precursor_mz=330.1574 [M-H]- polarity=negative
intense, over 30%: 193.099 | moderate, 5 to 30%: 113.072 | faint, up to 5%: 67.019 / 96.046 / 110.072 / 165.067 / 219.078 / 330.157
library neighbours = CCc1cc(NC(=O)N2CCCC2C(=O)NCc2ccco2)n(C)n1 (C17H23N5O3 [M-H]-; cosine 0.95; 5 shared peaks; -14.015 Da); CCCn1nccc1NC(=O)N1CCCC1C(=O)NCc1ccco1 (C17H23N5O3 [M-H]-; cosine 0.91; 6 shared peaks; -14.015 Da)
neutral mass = 331.1644
formula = C16H21N5O3
fragments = 193.099 C10H13N2O2-, 113.072 C5H9N2O-, 96.046 C5H6NO-
smiles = Cc1cc(NC(=O)N2CCCC2C(=O)NCc2ccco2)n(C)n1
name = N1-(1,3-dimethyl-1H-pyrazol-5-yl)-N2-[(furan-2-yl)methyl]pyrrolidine-1,2-dicarboxamide
instrument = Bruker timsTOF Pro 2
collision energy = 20/40/60 eV combined
ccs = 180.8
